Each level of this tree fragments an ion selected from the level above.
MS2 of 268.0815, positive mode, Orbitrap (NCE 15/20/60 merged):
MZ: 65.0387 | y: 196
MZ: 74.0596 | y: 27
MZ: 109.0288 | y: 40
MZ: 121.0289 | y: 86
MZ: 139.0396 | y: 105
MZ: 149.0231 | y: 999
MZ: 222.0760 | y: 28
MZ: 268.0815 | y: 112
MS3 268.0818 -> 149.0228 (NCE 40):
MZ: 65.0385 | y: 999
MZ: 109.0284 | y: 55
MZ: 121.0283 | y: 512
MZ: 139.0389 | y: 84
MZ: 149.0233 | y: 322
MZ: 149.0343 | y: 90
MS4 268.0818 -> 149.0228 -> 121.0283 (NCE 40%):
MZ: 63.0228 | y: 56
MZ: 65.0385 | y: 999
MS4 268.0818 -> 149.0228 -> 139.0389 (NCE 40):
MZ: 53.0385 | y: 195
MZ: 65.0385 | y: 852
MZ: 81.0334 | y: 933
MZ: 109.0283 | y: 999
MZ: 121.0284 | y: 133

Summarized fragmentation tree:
C12H14NO6+ -(C4H9NO3)-> C8H5O3+ -(CO)-> C7H5O2+
Question: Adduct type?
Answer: [M+H]+
Question: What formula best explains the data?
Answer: C12H13NO6
Question: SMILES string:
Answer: CC(O)(CNC(=O)c1ccc2c(c1)OCO2)C(=O)O
